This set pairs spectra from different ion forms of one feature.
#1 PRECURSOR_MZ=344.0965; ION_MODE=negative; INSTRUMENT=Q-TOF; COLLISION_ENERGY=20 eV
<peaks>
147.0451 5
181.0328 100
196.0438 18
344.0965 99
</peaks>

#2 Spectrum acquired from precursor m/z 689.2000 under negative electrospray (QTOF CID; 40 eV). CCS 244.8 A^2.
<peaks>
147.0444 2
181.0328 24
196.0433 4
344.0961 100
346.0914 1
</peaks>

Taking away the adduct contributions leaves 345.1038 from 344.0965 as [M-H]-, 345.1036 from 689.2000 as [2M-H]-.
1. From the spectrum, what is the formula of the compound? C18H19NO4S
2. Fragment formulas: from the [2M-H]- precursor, 344.0961 C18H18NO4S-, 196.0433 C9H10NO2S-, 181.0328 C9H9O2S-
3. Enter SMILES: C1CCc2cc(S(=O)(=O)NC(Cc3ccccc3)C(=O)O)ccc21
